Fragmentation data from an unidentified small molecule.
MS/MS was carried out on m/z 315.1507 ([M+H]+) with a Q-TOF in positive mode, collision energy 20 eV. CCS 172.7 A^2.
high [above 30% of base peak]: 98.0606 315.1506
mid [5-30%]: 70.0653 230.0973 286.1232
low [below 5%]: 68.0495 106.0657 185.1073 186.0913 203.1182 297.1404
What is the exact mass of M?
314.1431
Formula, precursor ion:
C18H20FN2O2+
Exercise: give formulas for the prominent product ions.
230.0973 C14H13FNO+; 98.0606 C5H8NO+; 70.0653 C4H8N+
What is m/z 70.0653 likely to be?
C4H8N+
How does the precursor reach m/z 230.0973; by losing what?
C4H7NO
Anything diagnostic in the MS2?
70.0653 = pyrrolinium (proline/pyrrolidine immonium)
What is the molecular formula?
C18H19FN2O2
Calculate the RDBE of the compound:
10
Does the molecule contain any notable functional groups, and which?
amide, secondary amine, benzene ring, pyrrolidine, aryl fluoride
What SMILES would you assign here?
O=C(Nc1cccc(COc2cccc(F)c2)c1)C1CCNC1
